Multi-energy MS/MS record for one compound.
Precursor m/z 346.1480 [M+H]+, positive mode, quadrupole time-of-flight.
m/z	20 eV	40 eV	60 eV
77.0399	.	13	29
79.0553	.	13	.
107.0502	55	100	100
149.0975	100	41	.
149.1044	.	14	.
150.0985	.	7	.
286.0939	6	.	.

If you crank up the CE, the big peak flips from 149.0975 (C10H13O+) to 107.0502 (C7H7O+).
Question: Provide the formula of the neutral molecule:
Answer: C19H23NO3S
Question: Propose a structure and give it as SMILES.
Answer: Cc1ccc(NC(=O)CS(=O)Cc2ccccc2OC(C)C)cc1
Question: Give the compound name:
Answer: N-(4-methylphenyl)-2-{[2-(propan-2-yloxy)phenyl]methanesulfinyl}acetamide
